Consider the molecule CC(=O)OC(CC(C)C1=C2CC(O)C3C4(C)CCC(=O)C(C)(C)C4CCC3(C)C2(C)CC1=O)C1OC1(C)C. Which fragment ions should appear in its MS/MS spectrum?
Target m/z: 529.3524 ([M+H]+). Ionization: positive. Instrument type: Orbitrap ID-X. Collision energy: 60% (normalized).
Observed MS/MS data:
81.0695 [57] = C6H9+, 95.0851 [55] = C7H11+, 105.0695 [51] = C8H9+, 107.0851 [80] = C8H11+, 109.1008 [100] = C8H13+, 119.0851 [82] = C9H11+, 121.1008 [59] = C9H13+, 133.1008 [74] = C10H13+, 145.1009 [62] = C11H13+, 147.1164 [53] = C11H15+, 157.1007 [52] = C12H13+, 159.1165 [49] = C12H15+
